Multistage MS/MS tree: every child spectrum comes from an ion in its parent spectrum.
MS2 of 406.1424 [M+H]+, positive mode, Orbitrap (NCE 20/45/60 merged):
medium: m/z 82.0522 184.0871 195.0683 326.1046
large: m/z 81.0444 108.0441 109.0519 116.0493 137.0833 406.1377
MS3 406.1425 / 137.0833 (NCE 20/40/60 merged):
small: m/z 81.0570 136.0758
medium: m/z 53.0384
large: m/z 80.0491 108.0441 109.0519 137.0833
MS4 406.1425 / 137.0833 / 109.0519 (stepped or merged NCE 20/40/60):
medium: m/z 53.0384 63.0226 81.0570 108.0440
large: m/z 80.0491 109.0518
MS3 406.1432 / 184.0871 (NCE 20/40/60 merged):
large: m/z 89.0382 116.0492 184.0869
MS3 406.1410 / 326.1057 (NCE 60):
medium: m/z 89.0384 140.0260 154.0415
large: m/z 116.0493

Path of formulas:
C22H21ClN5O+, minus C11H11ClN2O gives C11H10N3+
1. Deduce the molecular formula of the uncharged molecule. C22H20ClN5O
2. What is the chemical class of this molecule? Piperazines
3. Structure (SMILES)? N#Cc1ccc(Cn2cncc2CN2CCN(c3cccc(Cl)c3)C(=O)C2)cc1
